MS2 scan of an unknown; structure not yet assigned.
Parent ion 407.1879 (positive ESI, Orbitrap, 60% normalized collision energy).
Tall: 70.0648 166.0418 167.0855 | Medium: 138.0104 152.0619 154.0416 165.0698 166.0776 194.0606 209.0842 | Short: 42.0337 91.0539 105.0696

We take [M+H]+, so the intact neutral weighs 407.1879 - 1.0073 = 406.1806 Da.
Of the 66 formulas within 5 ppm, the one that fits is C25H27ClN2O (-1.4 ppm, RDBE 13).
Can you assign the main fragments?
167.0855 C13H11+, loss of C12H17ClN2O
166.0418 C9H9ClN+, loss of C16H19NO
165.0698 C13H9+, loss of C12H19ClN2O
138.0104 C7H5ClN+, loss of C18H23NO
70.0648 C4H8N+, loss of C21H20ClNO
Candidate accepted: OC(CN1CCN(c2cccc(Cl)c2)CC1)C(c1ccccc1)c1ccccc1, C25H27ClN2O.
What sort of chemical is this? Benzene and substituted derivatives / Diphenylmethanes
